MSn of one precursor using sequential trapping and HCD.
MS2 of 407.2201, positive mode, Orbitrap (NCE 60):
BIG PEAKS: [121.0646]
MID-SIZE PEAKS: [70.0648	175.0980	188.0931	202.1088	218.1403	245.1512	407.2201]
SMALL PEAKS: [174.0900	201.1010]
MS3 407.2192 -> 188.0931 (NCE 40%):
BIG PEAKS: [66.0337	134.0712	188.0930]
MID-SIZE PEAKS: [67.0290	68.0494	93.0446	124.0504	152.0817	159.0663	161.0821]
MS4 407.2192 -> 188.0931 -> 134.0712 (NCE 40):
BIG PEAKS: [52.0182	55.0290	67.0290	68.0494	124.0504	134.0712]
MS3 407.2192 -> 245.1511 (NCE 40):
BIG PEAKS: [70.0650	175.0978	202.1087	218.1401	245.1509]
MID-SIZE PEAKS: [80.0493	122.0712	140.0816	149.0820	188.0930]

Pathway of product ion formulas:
C22H27N6O2+ -(C13H17NO2)-> C9H10N5+ -(C2H2N2)-> C7H8N3+
C22H27N6O2+ -(C10H10O2)-> C12H17N6+
adduct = [M+H]+
formula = C22H26N6O2
smiles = COc1ccc(CCC(=O)N2CCN(c3cnn4c(C5CC5)nnc4c3)CC2)cc1
name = 1-(4-{3-CYCLOPROPYL-[1,2,4]TRIAZOLO[4,3-B]PYRIDAZIN-7-YL}PIPERAZIN-1-YL)-3-(4-METHOXYPHENYL)PROPAN-1-ONE
